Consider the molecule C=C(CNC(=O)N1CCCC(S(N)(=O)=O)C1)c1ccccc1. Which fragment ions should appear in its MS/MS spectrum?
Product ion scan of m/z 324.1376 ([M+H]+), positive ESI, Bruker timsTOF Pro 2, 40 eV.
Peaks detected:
84.0816:999[C5H10N+] 165.0704:66 148.0439:64[C5H10NO2S+] 127.0876:59[C6H11N2O+] 110.0607:46[C6H8NO+] 117.0707:46[C9H9+] 134.0972:34[C9H12N+] 115.0546:33[C9H7+]
